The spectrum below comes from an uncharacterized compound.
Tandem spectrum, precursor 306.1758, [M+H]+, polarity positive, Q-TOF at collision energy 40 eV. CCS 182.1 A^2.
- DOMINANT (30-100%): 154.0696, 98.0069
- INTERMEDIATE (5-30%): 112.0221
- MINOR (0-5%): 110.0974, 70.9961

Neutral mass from [M+H]+: 306.1758 - 1.0073 = 305.1685 Da.
17 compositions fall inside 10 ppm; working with C15H23N5S (+3.6 ppm; RDBE 7).
Major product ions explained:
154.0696 C8H12NS+, loss of C7H12N4
98.0069 C4H4NS+, loss of C11H20N4
Substructure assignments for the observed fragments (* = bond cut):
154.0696 *Cc1csc(C(C)(C)C)n1
98.0069 *Cc1csc(*)n1
Record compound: 4-{1-[(2-tert-butyl-1,3-thiazol-4-yl)methyl]-1H-1,2,3-triazol-4-yl}piperidine [C15H23N5S] CC(C)(C)c1nc(Cn2cc(C3CCNCC3)nn2)cs1
Other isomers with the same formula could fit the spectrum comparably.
